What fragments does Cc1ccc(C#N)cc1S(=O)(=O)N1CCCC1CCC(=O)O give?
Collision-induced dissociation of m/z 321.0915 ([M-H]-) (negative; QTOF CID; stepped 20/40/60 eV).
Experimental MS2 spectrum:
strong (>30%): 277.102 [C14H17N2O2S-] 321.092 [C15H17N2O4S-] 116.051 [C8H6N-] 195.024 [C8H7N2O2S-]
medium (5-30%): 131.062 180.013 [C8H6NO2S-] 162.002 [C8H4NOS-] 134.007 [C7H4NS-]
